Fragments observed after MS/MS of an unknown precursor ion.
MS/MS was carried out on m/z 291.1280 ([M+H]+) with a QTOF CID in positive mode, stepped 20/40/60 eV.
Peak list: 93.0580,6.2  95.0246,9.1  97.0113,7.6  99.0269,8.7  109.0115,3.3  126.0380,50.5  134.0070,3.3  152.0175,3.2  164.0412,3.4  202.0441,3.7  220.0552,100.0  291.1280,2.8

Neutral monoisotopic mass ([M+H]+): 291.1280 - 1.0073 = 290.1207 Da
Filtering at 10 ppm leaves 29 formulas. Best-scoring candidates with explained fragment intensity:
C14H18N4OS +2.0 ppm, 100%
C13H20ClFN2O2 +3.4 ppm, 61%
C12H20FN2O3P +4.0 ppm, 61%
The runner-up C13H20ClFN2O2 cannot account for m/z 126.0380, which C14H18N4OS explains as C6H8NS+.
Fragments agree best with C14H18N4OS, which has 8 rings plus double bonds and a +2.0 ppm error.
So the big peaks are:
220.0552 C10H10N3OS+, loss of pyrrolidine (C4H9N)
126.0380 C6H8NS+, loss of C8H11N3O
99.0269 C5H7S+, loss of C9H12N4O
97.0113 C5H5S+, loss of C9H14N4O
95.0246 C4H3N2O+, loss of C10H16N2S
Fragment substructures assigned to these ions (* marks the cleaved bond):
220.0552 *C(CNC(=O)c1ncc[nH]1)c1cccs1
126.0380 *NCC(*)c1cccs1
99.0269 *C(*)c1cccs1
97.0113 *C(*)c1cccs1
All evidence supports C14H18N4OS with the connectivity O=C(NCC(c1cccs1)N1CCCC1)c1ncc[nH]1.
